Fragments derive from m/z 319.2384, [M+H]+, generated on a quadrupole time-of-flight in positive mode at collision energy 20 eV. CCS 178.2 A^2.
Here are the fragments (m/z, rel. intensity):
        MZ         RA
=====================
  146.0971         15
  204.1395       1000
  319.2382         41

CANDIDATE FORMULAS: C12H30N8S (-0.9 ppm), C19H30N2O2 (+1.2 ppm), C14H31ClN6 (+3.9 ppm), C18H35ClO2 (-4.5 ppm); 10 CHNOPSFCl formulas within 10 ppm
FORMULA: C19H30N2O2
RDBE: 6
SMILES: CC1CN(c2ccccc2CNC2CCCC2CO)CC(C)O1
